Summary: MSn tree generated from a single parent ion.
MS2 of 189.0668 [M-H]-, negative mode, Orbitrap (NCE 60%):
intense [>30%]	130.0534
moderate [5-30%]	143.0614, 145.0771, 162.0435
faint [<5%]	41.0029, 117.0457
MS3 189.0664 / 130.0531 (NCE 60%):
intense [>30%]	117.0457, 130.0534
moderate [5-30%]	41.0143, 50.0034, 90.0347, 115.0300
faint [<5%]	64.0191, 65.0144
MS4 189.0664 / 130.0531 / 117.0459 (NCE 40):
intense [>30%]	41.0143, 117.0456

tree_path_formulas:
C10H9N2O2-, minus C2H3O2 gives C8H6N2-, minus CH gives C7H5N2-
{"formula": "C10H10N2O2", "class": "Organoheterocyclic compounds > Benzimidazoles", "name": "Procodazole", "smiles": "O=C(O)CCc1nc2ccccc2[nH]1"}
